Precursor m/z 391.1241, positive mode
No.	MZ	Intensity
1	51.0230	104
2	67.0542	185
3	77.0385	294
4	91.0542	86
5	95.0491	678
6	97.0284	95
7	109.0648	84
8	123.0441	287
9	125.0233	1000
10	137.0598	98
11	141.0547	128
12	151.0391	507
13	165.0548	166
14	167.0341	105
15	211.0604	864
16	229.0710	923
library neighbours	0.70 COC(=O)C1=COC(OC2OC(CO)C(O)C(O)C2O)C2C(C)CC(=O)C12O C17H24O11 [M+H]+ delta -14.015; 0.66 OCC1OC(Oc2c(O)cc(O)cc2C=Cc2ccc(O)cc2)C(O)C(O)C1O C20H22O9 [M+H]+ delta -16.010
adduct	[M+H]+
formula	C16H22O11
class	Organic oxygen compounds / Organooxygen compounds
smiles	CC1OC(=O)CC2C(C(=O)O)=COC(OC3OC(CO)C(O)C(O)C3O)C12
main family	Oleaceae
instrument	Orbitrap ID-X, MSn scans merged into one pseudo-MS2
collision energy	stepped or merged NCE 15/20/40/60
